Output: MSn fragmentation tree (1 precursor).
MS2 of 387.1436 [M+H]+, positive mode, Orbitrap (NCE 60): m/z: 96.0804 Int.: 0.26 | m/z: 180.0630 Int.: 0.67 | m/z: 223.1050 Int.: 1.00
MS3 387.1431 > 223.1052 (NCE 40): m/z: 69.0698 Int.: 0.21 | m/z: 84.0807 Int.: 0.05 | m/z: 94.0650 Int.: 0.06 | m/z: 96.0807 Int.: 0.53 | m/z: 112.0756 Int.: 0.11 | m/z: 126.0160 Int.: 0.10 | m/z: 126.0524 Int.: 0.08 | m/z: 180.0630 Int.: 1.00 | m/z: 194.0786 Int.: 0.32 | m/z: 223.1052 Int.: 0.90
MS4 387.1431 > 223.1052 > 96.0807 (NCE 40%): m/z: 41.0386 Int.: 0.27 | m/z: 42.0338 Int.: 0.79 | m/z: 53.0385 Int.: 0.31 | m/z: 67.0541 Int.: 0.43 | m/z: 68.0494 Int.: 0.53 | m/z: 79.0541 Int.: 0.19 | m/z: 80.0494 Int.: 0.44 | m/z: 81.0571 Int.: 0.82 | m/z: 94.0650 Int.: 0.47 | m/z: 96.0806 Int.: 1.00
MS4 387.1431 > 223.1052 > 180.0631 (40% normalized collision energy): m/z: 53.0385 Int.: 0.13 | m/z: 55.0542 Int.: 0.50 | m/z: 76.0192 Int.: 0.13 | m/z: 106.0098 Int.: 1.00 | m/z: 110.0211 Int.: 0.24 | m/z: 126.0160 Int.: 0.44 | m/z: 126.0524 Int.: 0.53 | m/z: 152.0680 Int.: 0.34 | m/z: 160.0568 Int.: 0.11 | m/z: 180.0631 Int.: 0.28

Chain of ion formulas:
C17H19F4N4O2+ -(C8H5FN2O)-> C9H14F3N2O+ -(C3H4F3NO)-> C6H10N+
C17H19F4N4O2+ -(C8H5FN2O)-> C9H14F3N2O+ -(C2H5N)-> C7H9F3NO+
{"formula": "C17H18F4N4O2", "smiles": "FC(F)(F)CNC(=O)C1CCN(Cc2noc(-c3ccc(F)cc3)n2)CC1"}
